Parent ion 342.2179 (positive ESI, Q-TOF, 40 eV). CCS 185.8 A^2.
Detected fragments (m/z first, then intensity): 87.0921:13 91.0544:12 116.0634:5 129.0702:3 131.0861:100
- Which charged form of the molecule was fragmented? [M+H]+
- Neutral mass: 341.2103
- Which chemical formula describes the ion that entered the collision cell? C20H28N3O2+
- Formula: C20H27N3O2
- Candidate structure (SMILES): O=C(NCc1ccc2c(c1)CCC2)N1CCN(C(=O)C2CCC2)CC1
